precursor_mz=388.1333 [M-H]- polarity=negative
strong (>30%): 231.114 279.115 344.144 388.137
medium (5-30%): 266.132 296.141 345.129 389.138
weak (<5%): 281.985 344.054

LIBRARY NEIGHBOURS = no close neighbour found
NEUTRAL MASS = 389.1409
FORMULA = C19H23N3O4S
PRECURSOR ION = C19H22N3O4S-
NEUTRAL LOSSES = CHNO (isocyanic acid) to 345.129; CO2 (carbon dioxide) to 344.144
SMILES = c1cc(C(=O)NCC2(SC)CCOCC2)ccc1-n1ncc(C(=O)O)c1C
NAME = 5-methyl-1-[4-({[4-(methylsulfanyl)oxan-4-yl]methyl}carbamoyl)phenyl]-1H-pyrazole-4-carboxylic acid
INSTRUMENT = Bruker timsTOF Pro 2
COLLISION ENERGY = stepped 20/40/60 eV
CCS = 213.3
